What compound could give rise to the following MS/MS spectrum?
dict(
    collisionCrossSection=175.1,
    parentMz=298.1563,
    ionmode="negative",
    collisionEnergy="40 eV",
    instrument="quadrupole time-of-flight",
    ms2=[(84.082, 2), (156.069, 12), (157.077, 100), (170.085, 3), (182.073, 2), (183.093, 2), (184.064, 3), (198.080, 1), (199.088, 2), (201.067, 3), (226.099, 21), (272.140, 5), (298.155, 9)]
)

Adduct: [M-H]-
Formula: C17H21N3O2
Groups: amide; benzene ring; imidazole
Smiles: Cc1[nH]c(-c2ccccc2)nc1C(=O)N1CCOCCC1C
